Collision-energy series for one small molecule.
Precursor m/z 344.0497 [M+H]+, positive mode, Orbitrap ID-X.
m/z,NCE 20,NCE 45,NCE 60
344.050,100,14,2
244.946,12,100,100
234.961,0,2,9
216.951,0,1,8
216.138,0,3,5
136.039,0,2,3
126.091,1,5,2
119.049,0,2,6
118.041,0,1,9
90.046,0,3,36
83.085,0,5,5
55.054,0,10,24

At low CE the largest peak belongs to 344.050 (C14H19INO+); by high CE, 244.946 (C8H6IO+) is largest.
What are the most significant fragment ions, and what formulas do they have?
244.946 C8H6IO+; 90.046 C7H6+; 55.054 C4H7+
What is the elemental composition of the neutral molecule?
C14H18INO
Enter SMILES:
Cc1ccc(C(=O)N2CCC(C)CC2)cc1I
